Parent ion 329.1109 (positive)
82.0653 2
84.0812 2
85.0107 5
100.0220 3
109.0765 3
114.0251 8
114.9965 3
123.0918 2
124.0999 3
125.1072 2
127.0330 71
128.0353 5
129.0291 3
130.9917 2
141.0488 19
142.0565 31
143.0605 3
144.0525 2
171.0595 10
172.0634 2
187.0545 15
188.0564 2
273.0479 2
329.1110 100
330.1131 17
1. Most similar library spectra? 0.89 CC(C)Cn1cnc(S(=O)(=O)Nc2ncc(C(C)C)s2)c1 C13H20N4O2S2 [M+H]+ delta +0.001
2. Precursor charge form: [M+H]+
3. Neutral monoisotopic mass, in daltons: 328.1028
4. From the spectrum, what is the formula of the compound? C13H20N4O2S2
5. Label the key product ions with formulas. 187.0545 C7H11N2O2S+, 171.0595 C7H11N2OS+, 142.0565 C6H10N2S+, 141.0488 C6H9N2S+, 127.0330 C5H7N2S+
6. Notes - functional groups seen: sulfonamide, imidazole, thiazole
7. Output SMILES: CC(C)Cn1cnc(S(=O)(=O)Nc2nc(C(C)C)cs2)c1
8. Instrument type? Bruker timsTOF Pro 2
9. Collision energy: 20/40/60 eV combined
10. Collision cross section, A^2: 176.8
